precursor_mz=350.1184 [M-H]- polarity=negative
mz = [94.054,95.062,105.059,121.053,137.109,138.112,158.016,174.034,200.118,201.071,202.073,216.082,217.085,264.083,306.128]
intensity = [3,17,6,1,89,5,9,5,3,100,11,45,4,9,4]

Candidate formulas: C16H21N3O4S (+1.1 ppm), C11H24F3N3O2S2 (-1.5 ppm), C11H19ClF5N5 (+2.2 ppm), C9H18F5N7S (-2.2 ppm), C12H17N9O2S (+8.8 ppm); 75 CHNOPSFCl formulas within 10 ppm. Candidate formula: C16H21N3O4S. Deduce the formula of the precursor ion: C16H20N3O4S-. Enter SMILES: Cc1nn(C(C)C)c(C)c1S(=O)(=O)Nc1cccc(C(=O)O)c1C. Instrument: Bruker timsTOF Pro 2. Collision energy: 40 eV. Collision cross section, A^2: 176.8.
